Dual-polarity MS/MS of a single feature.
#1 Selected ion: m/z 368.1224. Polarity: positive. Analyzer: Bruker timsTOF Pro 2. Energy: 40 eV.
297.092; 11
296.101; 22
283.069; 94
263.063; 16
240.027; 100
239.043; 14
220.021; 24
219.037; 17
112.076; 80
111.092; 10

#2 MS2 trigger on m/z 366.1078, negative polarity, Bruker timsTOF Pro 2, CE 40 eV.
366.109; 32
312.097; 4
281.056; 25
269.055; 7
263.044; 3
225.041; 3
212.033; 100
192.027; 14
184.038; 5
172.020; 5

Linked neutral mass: 367.1151 from 368.1224 as [M+H]+, 367.1151 from 366.1078 as [M-H]-
Question: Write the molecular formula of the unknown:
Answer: C17H16F3N3O3
Question: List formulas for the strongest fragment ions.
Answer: from the [M-H]- precursor, 281.056 C13H8F3N2O2-; 269.055 C12H8F3N2O2-; 212.033 C10H5F3NO-; 192.027 C10H4F2NO-; 172.020 C10H3FNO-
Question: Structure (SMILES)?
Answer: CN1CCN(C(=O)c2cc3cccc(C(F)(F)F)c3[nH]c2=O)CCC1=O
Question: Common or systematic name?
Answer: 3-(4-methyl-5-oxo-1,4-diazepane-1-carbonyl)-8-(trifluoromethyl)-1,2-dihydroquinolin-2-one
